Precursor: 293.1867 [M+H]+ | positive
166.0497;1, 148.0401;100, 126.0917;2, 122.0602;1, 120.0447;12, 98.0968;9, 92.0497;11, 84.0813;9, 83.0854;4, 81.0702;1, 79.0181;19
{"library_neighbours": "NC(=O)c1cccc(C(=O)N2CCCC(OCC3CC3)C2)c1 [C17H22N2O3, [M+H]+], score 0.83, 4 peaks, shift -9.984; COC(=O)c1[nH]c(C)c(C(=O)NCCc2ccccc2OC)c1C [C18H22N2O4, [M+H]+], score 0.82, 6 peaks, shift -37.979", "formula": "C16H24N2O3", "name": "ethyl 3,5-dimethyl-4-(3-methylpiperidine-1-carbonyl)-1H-pyrrole-2-carboxylate", "smiles": "CCOC(=O)c1[nH]c(C)c(C(=O)N2CCCC(C)C2)c1C", "instrument": "Bruker timsTOF Pro 2", "collision_energy": "60 eV", "ccs": "172.8"}
